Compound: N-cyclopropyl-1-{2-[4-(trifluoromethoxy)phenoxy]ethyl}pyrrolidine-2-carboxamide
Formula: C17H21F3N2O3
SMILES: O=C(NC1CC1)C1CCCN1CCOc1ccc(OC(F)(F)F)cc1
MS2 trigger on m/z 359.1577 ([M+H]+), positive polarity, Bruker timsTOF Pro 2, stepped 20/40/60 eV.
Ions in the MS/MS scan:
HIGH, >30%: [274.106 [C13H15F3NO2+], 359.158 [C17H22F3N2O3+]]
MID, 5-30%: [96.081 [C6H10N+], 97.089 [C6H11N+]]
LOW, <5%: [82.066 [C5H8N+], 91.055 [C7H7+], 205.048 [C9H8F3O2+]]
CCS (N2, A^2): 182.8
